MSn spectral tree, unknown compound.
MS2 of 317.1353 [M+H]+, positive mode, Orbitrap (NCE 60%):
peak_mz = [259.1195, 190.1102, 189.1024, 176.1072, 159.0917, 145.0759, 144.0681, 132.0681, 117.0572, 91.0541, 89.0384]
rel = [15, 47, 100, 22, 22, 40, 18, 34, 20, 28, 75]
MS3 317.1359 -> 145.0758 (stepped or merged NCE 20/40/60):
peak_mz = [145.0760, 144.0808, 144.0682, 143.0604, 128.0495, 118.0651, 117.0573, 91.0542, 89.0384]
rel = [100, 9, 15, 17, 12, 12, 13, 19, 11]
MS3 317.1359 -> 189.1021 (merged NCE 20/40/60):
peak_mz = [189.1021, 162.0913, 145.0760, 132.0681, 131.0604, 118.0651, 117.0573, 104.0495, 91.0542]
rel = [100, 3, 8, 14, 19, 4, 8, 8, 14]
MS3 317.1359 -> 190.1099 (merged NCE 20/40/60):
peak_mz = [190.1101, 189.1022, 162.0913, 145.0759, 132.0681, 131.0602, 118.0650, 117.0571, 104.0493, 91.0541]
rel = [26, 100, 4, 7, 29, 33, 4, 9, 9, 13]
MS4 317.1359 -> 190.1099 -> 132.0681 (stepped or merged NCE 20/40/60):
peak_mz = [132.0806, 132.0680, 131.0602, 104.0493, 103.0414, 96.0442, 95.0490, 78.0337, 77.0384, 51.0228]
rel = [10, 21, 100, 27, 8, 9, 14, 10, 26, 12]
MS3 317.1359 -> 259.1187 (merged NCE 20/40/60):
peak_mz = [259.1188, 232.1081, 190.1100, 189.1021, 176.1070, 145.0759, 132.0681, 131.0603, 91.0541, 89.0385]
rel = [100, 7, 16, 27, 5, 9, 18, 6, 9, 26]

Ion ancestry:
C14H17N6O3+ -(C5H8N4O3)-> C9H9N2+
C14H17N6O3+ -(C3H4N4O2)-> C11H13N2O+
C14H17N6O3+ -(C3H3N4O2)-> C11H14N2O+ -(C3H6O)-> C8H8N2+
C14H17N6O3+ -(CH2N2O)-> C13H15N4O2+
Top-ranked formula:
C14H16N6O3
Report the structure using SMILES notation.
Nc1nonc1C(=O)NN=Cc1ccc(N2CCOCC2)cc1
Chemical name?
4-amino-N'-[4-(4-morpholinyl)benzylidene]-1,2,5-oxadiazole-3-carbohydrazide
